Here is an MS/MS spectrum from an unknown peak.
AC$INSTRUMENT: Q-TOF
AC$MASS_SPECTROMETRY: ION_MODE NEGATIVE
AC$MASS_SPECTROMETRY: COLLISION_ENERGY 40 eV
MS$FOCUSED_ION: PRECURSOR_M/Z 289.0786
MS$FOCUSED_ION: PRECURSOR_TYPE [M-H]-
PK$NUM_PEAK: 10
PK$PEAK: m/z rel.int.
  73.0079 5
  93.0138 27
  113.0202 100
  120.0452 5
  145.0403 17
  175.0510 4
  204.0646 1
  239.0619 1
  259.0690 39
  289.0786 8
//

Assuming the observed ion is [M-H]-, M is 289.0786 + 1.0073 = 290.0859 Da.
Of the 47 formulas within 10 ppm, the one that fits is C15H12F2N2O2 (-2.8 ppm, RDBE 10).
Explaining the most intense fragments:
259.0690 C14H9F2N2O-, loss of formaldehyde (CH2O)
175.0510 C9H7N2O2-, loss of C6H4F2
145.0403 C8H5N2O-, loss of C7H6F2O
120.0452 C7H6NO-, loss of C8H5F2NO
113.0202 C6H3F2-, loss of C9H8N2O2
93.0138 C6H2F-, loss of C9H9FN2O2
73.0079 C6H-, loss of C9H10F2N2O2
Portions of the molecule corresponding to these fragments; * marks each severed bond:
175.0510 *C(=O)Nc1cnc2c(c1)COCC2
113.0202 *c1ccc(F)c(F)c1
Solution: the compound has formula C15H12F2N2O2 and SMILES O1CCc2ncc(NC(=O)c3ccc(F)c(F)c3)cc2C1.
